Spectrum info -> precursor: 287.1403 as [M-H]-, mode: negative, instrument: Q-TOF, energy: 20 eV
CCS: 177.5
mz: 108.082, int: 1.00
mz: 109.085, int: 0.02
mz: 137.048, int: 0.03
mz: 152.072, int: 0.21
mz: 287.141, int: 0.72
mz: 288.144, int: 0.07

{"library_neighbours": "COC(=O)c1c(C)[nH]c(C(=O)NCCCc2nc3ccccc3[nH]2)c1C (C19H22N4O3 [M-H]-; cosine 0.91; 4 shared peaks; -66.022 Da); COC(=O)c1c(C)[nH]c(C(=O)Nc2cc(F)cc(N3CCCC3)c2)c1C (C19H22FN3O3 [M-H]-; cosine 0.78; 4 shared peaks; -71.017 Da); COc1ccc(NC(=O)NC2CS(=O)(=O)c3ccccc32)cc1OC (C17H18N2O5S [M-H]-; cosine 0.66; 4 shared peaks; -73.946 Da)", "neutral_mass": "288.1474", "candidate_formulas": "C8H22ClFN6O2 (-0.4 ppm), C16H20N2O3 (+0.6 ppm), C14H22F2N2S (+1.4 ppm), C13H24ClF3O (+2.8 ppm), C14H17FN6 (-8.0 ppm); 21 CHNOPSFCl formulas within 10 ppm", "formula": "C16H20N2O3", "fragments": "152.072 C8H10NO2-; 137.048 C7H7NO2-; 108.082 C7H10N-", "groups": "amide, methoxy, benzene ring", "smiles": "COc1cc(NC(=O)c2cc[nH]c2C(C)C)cc(OC)c1", "name": "N-(3,5-dimethoxyphenyl)-2-(propan-2-yl)-1H-pyrrole-3-carboxamide"}
